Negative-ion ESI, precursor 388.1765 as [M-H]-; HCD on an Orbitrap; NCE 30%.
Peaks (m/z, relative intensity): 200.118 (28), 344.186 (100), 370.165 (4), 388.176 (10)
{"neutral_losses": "H2O (water) to 370.165; CO2 (carbon dioxide) to 344.186", "formula": "C22H23N5O2", "smiles": "O=C(O)c1ccccc1Nc1ccnc(Nc2ccc(N3CCCCC3)cc2)n1"}
